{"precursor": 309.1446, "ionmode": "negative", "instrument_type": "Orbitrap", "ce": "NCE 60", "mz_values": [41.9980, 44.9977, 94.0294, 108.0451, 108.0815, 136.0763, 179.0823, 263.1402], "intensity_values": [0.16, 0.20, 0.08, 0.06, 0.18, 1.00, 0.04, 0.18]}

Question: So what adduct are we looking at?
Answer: [M+HCOO]-
Question: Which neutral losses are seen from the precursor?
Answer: CH2O2 (formic acid from the adduct) to 263.1402
Question: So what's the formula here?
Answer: C14H20N2O3
Question: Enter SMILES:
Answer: CC(C)c1cc(C(=O)NC2(C)CCOC2)cc(=O)[nH]1
